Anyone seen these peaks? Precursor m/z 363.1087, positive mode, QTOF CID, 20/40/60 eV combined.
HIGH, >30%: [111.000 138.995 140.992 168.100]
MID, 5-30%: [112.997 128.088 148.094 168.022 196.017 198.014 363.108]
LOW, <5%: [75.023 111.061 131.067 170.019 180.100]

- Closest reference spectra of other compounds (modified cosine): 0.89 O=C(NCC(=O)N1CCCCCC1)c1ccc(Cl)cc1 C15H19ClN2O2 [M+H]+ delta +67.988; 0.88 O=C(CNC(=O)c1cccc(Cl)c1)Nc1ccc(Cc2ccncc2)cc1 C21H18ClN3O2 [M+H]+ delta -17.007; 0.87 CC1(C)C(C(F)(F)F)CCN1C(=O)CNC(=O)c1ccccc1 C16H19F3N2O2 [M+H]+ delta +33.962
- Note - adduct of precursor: [M+H]+
- Deduce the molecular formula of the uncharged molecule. C16H18ClF3N2O2
- Elucidated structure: CC1(C)C(C(F)(F)F)CCN1C(=O)CNC(=O)c1cccc(Cl)c1
